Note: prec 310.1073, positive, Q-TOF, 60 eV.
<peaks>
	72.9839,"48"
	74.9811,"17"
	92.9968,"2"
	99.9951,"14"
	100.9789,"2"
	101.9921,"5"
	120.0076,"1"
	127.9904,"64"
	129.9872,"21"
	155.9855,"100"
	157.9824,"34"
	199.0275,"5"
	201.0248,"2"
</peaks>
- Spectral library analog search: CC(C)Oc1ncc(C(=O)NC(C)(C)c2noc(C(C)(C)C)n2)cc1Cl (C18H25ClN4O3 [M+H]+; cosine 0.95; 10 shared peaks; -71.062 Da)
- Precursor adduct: [M+H]+
- neutral_monoisotopic_mass: 309.0993
- Formula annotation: C13H16ClN5O2
- Best-matching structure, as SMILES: CCOc1ncc(C(=O)NCCn2cnnc2C)cc1Cl
